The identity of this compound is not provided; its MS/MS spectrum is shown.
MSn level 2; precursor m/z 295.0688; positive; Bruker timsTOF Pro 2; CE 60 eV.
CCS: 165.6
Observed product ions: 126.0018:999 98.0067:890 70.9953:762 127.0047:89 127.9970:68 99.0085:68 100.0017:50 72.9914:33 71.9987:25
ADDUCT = [M+H]+
FORMULA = C12H14N4OS2
SMILES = Cc1ncsc1C(=O)N1CCN(c2nccs2)CC1
